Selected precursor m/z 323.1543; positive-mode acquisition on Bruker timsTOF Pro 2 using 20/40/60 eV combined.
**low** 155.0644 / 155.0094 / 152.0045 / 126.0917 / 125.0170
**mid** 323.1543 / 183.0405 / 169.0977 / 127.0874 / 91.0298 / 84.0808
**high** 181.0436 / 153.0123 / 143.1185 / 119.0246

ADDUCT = [M+H]+
NEUTRAL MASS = 322.1463
FORMULA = C15H22N4O2S
PRECURSOR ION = C15H23N4O2S+
FRAGMENTS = 181.0436 C8H9N2OS+, 169.0977 C8H13N2O2+, 153.0123 C6H5N2OS+, 143.1185 C7H15N2O+, 127.0874 C6H11N2O+, 119.0246 C6H3N2O+, 91.0298 C5H3N2+, 84.0808 C5H10N+
SMILES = CCSc1ccc(NC(=O)N2CCCC(NC(C)=O)C2)cn1
NAME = 3-acetamido-N-[6-(ethylsulfanyl)pyridin-3-yl]piperidine-1-carboxamide
